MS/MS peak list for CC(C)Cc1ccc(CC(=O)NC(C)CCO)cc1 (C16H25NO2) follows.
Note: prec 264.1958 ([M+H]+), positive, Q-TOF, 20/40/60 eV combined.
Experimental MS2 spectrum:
147.1177 (100, C11H15+), 105.0710 (71, C8H9+), 90.0924 (58, C4H12NO+), 264.1965 (48, C16H26NO2+), 246.1858 (37, C16H24NO+), 91.0554 (31, C7H7+), 192.1390 (10, C12H18NO+), 247.1697 (8, C16H23O2+), 77.0399 (6, C6H5+), 79.0552 (6, C6H7+), 103.0553 (5, C8H7+), 193.1231 (3)
